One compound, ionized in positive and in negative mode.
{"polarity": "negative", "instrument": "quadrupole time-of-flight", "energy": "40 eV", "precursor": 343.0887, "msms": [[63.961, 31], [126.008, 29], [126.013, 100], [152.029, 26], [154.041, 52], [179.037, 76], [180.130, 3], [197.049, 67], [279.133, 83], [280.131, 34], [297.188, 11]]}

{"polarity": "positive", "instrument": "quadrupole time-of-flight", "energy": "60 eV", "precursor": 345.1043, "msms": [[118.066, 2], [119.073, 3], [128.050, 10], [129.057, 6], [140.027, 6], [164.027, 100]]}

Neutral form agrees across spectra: 344.0960 from 343.0887 as [M-H]-, 344.0970 from 345.1043 as [M+H]+.
- What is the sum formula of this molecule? C15H21ClN2O3S
- Which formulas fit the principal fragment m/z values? from the [M-H]- precursor, 197.049 C9H10ClN2O-; 179.037 C9H8ClN2-; 126.013 C6H5ClN-; 63.961 O2S-
- Compound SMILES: CCNc1ccc(Cl)cc1C(=O)NCC1CCS(=O)(=O)CC1
